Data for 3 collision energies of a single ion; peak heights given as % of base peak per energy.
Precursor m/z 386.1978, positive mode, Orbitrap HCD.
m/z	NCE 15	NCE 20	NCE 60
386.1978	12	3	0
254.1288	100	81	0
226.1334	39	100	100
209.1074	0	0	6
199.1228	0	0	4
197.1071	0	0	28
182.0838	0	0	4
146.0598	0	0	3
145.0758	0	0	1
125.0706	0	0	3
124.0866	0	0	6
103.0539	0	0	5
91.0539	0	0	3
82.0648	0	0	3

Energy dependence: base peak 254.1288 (C15H16N3O+) at low CE -> 226.1334 (C14H16N3+) at high CE.
{"adduct": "[M+H]+", "fragments": "254.1288 C15H16N3O+, 226.1334 C14H16N3+, 197.1071 C13H13N2+", "formula": "C23H23N5O", "smiles": "Cc1cc(C)nc(NC(Cc2ccccc2)C(=O)Nc2cccc3[nH]ccc23)n1"}
